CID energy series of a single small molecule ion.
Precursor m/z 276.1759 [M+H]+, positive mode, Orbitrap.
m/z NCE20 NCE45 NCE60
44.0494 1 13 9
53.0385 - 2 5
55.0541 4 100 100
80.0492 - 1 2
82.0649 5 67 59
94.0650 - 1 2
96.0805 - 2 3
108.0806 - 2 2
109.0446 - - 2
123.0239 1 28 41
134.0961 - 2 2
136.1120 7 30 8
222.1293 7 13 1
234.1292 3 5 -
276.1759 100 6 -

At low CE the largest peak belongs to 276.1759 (C17H23FNO+); by high CE, 55.0541 (C4H7+) is largest.
Q: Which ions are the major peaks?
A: 222.1293 C13H17FNO+, 136.1120 C9H14N+, 123.0239 C7H4FO+, 82.0649 C5H8N+, 55.0541 C4H7+, 44.0494 C2H6N+
Q: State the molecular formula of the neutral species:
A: C17H22FNO
Q: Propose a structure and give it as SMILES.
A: C1(CC(=O)c2ccc(F)cc2)CCN(CC2CC2)CC1
